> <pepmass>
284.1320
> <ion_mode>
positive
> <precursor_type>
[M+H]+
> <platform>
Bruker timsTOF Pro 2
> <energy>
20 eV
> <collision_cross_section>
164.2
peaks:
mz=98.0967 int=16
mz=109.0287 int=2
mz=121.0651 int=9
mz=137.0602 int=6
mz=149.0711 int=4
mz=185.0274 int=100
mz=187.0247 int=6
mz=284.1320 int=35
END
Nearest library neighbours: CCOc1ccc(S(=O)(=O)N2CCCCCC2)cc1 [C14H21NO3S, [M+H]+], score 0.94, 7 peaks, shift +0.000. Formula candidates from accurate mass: C14H21NO3S (+1.8 ppm), C12H18FN5S (-7.0 ppm), C10H21NO8 (-7.0 ppm); 18 CHNOPSFCl formulas within 10 ppm. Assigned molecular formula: C14H21NO3S. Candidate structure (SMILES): CCOc1ccc(S(=O)(=O)N2CCC(C)CC2)cc1.
